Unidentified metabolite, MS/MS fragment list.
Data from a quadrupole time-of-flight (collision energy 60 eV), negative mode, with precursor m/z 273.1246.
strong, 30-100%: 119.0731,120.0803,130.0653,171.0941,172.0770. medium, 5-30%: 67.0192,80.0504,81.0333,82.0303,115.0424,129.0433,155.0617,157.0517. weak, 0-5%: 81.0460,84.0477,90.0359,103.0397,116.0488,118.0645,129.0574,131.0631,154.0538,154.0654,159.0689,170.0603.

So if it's [M-H]-, the molecule itself is 273.1246 + 1.0073 = 274.1319 Da.
19 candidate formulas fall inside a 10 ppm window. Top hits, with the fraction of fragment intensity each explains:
C15H18N2O3 +0.5 ppm, 98%
C9H19N6O2P +4.3 ppm, 83%
C8H15FN8O2 +6.1 ppm, 83%
C13H15FN6 -8.6 ppm, 77%
In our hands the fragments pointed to C15H18N2O3: +0.5 ppm, RDBE 8.
Candidate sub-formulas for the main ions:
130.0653 C9H8N-, loss of C6H9NO3
120.0803 C8H10N-, loss of C7H7NO3
115.0424 C8H5N-, loss of C7H12NO3
82.0303 C4H4NO-, loss of C11H13NO2
81.0333 C5H5O-, loss of C10H12N2O2
80.0504 C5H6N-, loss of C10H11NO3
67.0192 C4H3O-, loss of C11H14N2O2
Possible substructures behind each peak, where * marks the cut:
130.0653 *CNc1ccc(C)c(*)c1C
120.0803 *Nc1ccc(C)c(*)c1C
The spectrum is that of 3-{[(3,5-dimethyl-1,2-oxazol-4-yl)methyl]amino}-2,6-dimethylbenzoic acid, C15H18N2O3, SMILES Cc1ccc(NCc2c(C)noc2C)c(C)c1C(=O)O.
